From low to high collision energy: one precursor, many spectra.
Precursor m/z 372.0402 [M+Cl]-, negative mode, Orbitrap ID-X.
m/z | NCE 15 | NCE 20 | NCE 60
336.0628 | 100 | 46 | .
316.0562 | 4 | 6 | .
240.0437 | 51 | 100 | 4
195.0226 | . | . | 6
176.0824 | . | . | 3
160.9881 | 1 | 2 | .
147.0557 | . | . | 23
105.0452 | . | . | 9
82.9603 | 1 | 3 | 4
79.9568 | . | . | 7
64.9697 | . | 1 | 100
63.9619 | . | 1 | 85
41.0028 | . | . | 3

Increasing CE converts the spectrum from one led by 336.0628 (C12H13F3N3O3S-) to one led by 64.9697 (HO2S-).
Fragments: 336.0628 C12H13F3N3O3S-; 147.0557 C8H7N2O-; 64.9697 HO2S-; 63.9619 O2S-
Formula: C12H14F3N3O3S
Smiles: Cn1nccc1-c1ccc(CNS(=O)(=O)CCC(F)(F)F)o1
